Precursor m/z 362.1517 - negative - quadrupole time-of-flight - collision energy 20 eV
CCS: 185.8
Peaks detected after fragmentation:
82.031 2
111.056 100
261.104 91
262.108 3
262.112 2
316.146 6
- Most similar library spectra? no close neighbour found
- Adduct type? [M+HCOO]-
- Chemical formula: C17H20FN3O2
- Structural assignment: C#CCNC(=O)CNC(=O)NCC1(c2ccc(F)cc2)CCC1
